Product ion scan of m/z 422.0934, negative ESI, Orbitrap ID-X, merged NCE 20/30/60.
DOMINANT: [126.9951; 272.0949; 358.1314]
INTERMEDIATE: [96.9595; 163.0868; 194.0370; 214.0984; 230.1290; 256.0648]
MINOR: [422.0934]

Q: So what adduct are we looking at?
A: [M-H]-
Q: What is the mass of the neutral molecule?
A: 423.1020
Q: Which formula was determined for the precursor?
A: C19H21ClN3O4S-
Q: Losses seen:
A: O2S (sulfur dioxide) to 358.1314
Q: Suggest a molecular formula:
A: C19H22ClN3O4S
Q: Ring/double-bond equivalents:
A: 10
Q: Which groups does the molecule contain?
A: amide, aniline nitrogen, sulfonamide, benzene ring, aryl chloride
Q: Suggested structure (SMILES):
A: Cc1cc2c(cc1NC(=O)C(C)(C)Oc1ccc(Cl)cc1)N(C)S(=O)(=O)N2C
